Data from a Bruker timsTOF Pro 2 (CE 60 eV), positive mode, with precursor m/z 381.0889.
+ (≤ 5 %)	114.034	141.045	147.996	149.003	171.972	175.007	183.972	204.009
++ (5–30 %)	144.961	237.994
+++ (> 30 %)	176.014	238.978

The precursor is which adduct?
[M+H]+
Uncharged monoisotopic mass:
380.0807
Peak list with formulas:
238.978 C10H5Cl2N2O+, 237.994 C10H6Cl2N3+, 144.961 C6H3Cl2+
What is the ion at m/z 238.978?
C10H5Cl2N2O+
What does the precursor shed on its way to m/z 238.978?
C7H14N2O
State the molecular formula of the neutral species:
C17H18Cl2N4O2
Detected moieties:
amide, lactam, benzene ring, pyrazole, aryl chloride
Compound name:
4-[1-(2,4-dichlorophenyl)-1H-pyrazole-3-carbonyl]-1-ethyl-1,4-diazepan-2-one
Please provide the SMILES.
CCN1CCCN(C(=O)c2ccn(-c3ccc(Cl)cc3Cl)n2)CC1=O
